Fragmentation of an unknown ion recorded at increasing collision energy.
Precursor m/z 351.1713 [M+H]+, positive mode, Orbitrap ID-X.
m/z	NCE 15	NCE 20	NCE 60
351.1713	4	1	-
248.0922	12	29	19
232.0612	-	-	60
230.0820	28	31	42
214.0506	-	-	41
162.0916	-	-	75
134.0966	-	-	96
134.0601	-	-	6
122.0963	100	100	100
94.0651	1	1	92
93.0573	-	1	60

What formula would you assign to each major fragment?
230.0820 C13H12NO3+, 214.0506 C12H8NO3+, 162.0916 C10H12NO+, 122.0963 C8H12N+, 94.0651 C6H8N+, 93.0573 C6H7N+
Write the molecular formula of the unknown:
C21H22N2O3
Can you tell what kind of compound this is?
Benzene and substituted derivatives / Anilides
Inferred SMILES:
CCc1cccc2c1c(O)c(C(=O)N(CC)c1ccccc1)c(=O)n2C
Known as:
Paquinimod
